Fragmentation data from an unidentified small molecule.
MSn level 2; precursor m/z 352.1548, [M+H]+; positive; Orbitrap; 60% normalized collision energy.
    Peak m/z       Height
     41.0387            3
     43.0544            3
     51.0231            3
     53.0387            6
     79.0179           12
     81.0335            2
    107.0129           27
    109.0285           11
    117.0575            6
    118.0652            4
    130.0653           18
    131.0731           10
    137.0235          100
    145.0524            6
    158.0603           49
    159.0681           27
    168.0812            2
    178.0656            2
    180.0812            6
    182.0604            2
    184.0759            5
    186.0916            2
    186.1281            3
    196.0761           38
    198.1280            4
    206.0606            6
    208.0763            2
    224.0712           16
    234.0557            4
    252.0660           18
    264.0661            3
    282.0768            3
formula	C21H21NO4
smiles	CCCCCN1C(=O)C2(COc3cc4c(cc32)OCO4)c2ccccc21
